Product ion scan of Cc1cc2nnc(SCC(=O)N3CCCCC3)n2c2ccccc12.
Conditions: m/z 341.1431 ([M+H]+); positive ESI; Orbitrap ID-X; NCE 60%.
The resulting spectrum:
msms = {84.081: (0.141, "C5H10N+"), 98.096: (0.058, "C6H12N+"), 130.068: (0.068, "C6H12NS+"), 142.065: 0.142, 157.076: 0.032, 158.064: (0.026, "C7H12NOS+"), 160.076: 1.000, 184.087: (0.094, "C11H10N3+"), 186.037: 0.035, 201.048: 0.027, 214.044: (0.869, "C11H8N3S+"), 228.059: (0.231, "C12H10N3S+"), 256.054: (0.142, "C13H10N3OS+")}
